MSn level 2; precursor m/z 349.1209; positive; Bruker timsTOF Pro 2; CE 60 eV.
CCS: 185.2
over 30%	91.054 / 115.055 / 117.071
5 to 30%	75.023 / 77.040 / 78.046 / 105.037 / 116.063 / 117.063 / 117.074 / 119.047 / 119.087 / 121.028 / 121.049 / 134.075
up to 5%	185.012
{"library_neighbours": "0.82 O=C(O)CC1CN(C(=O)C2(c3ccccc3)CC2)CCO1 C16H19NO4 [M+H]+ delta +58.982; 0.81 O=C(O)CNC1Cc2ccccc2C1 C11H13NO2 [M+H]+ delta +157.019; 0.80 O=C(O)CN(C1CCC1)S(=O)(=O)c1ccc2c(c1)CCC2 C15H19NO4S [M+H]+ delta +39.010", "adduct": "[M+H]+", "formula": "C17H20N2O4S", "fragments": "117.071 C9H9+; 116.063 C9H8+; 115.055 C9H7+; 78.046 C6H6+; 75.023 C6H3+", "smiles": "COCC(C)(NC(=O)c1ccc(S(N)(=O)=O)cc1)c1ccccc1"}
